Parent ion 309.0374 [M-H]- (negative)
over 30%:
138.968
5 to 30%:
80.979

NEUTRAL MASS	310.0446
CANDIDATE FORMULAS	C13H14N2O3S2 (+0.3 ppm), C12H10F4O5 (-5.7 ppm), C13H17ClF2S2 (+6.0 ppm); 85 CHNOPSFCl formulas within 10 ppm
FORMULA	C13H14N2O3S2
PRECURSOR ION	C13H13N2O3S2-
FRAGMENTS	138.968 C6H3S2-
SMILES	O=C(O)CN1CCN(C(=O)c2cc3sccc3s2)CC1
INSTRUMENT	Bruker timsTOF Pro 2
COLLISION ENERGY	40 eV
CCS	190.5
